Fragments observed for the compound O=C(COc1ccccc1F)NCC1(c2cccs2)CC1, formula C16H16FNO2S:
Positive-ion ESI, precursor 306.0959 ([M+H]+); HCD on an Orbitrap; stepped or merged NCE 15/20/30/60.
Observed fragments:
53.038,6
58.995,11
95.049,15
97.010,74
97.044,42
103.054,11
109.010,29
110.989,8
111.026,28
113.039,6
123.035,7
125.040,33
135.026,6
137.042,100
149.042,7
154.068,31
166.068,15
170.061,82
278.101,8
306.096,57
